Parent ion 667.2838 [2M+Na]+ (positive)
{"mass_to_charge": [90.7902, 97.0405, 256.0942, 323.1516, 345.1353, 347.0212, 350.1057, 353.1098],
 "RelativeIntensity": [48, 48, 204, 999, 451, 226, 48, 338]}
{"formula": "C15H22N4O2S", "fragments": "345.1353 C15H22N4NaO2S+", "rdbe": "7", "smiles": "CC(C)n1cc(S(=O)(=O)N2CCC(n3cccc3)CC2)cn1", "instrument": "Bruker timsTOF Pro 2", "collision_energy": "20 eV", "ccs": "251.9"}
